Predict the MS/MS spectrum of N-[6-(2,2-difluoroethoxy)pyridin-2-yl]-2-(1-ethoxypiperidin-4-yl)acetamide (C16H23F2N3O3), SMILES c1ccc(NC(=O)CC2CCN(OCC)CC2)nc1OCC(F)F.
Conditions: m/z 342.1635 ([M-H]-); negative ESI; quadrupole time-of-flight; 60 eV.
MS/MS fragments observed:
    (91.031 7%)
    (92.014 38%) C5H2NO-
    (104.036 4%)
    (105.022 6%) C6H3NO-
    (105.045 17%) C6H5N2-
    (106.030 2%) C6H4NO-
    (108.033 3%) C5H4N2O-
    (109.041 25%) C5H5N2O-
    (133.041 100%) C7H5N2O-
    (135.018 3%) C6H3N2O2-
    (148.027 5%) C7H4N2O2-
    (149.035 30%) C7H5N2O2-
    (153.046 8%)
    (164.107 6%)
    (173.053 10%)
    (232.108 9%) C12H14N3O2-
